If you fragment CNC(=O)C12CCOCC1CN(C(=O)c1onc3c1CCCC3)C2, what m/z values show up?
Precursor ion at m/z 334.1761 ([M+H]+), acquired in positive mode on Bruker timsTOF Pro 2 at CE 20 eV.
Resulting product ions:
Weak [≤ 5 %]: m/z 150.0558 [C8H8NO2+] 185.1287 [C9H17N2O2+]
Medium [5–30 %]: m/z 126.0916 [C7H12NO+]
Strong [> 30 %]: m/z 167.1184 [C9H15N2O+] 275.1395 [C15H19N2O3+] 334.1765 [C17H24N3O4+]
